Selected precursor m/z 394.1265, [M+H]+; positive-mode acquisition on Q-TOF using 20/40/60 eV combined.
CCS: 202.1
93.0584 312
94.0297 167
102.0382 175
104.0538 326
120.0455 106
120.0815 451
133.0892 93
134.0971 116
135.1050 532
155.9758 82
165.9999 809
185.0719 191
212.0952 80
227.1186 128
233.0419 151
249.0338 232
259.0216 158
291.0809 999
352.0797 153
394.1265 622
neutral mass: 393.1181
candidate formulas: C18H23N3O3S2 (+2.9 ppm), C14H20F5NO6 (-4.7 ppm), C19H16FN7S (+5.2 ppm), C13H21F2N7OS2 (-6.3 ppm), C15H25ClFN5S2 (-8.1 ppm); 138 CHNOPSFCl formulas within 10 ppm
formula: C18H23N3O3S2
smiles: CC(C)c1ccccc1NC(=O)c1cc(S(=O)(=O)N2CCSCC2)c[nH]1
